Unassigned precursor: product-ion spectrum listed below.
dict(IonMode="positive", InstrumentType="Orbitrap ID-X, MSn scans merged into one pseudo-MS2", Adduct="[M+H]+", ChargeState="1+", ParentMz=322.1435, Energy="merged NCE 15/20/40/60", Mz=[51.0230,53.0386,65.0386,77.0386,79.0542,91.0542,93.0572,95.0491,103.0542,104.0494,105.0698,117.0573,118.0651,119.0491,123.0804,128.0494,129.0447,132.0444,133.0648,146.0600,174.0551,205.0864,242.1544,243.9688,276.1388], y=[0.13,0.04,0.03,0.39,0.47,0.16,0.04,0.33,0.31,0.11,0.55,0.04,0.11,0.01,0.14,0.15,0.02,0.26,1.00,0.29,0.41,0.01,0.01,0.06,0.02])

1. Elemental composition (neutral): C20H19NO3
2. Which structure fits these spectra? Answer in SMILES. Cc1ccc(C(=O)CC(C(=O)O)c2c[nH]c3ccccc23)c(C)c1
3. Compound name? Auxinole
